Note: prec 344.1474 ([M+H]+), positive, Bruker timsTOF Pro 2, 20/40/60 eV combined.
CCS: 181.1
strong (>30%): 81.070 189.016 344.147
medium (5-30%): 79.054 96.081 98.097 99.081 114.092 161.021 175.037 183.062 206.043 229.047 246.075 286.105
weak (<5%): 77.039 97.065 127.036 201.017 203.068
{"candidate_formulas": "C13H26ClNO7 (+1.0 ppm), C17H20F3NO3 (+1.7 ppm), C12H24ClF2N5S (-2.3 ppm); 54 CHNOPSFCl formulas within 10 ppm", "formula": "C17H20F3NO3", "precursor_ion": "C17H21F3NO3+", "fragments": "189.016 C8H4F3O2+; 81.070 C6H9+; 79.054 C6H7+", "groups": "amide; alcohol; benzene ring; trifluoromethyl", "smiles": "C=CCOc1ccc(C(F)(F)F)cc1C(=O)NC1CCC(O)CC1"}
